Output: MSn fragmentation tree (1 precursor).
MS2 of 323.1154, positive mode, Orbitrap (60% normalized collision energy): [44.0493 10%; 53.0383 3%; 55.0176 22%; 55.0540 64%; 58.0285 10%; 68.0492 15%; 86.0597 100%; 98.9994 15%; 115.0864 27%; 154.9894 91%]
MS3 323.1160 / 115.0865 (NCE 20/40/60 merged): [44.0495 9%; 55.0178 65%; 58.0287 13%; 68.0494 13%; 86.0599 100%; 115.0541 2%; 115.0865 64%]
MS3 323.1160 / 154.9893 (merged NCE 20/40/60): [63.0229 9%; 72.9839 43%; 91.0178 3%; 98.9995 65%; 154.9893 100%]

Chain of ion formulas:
C16H20ClN2O3+, minus C11H9ClO2 gives C5H11N2O+
C16H20ClN2O3+, minus C9H16N2O gives C7H4ClO2+
Adduct	[M+H]+
Formula	C16H19ClN2O3
Smiles	CNC(=O)C1CN(C(=O)c2c(Cl)cccc2OCC2CC2)C1
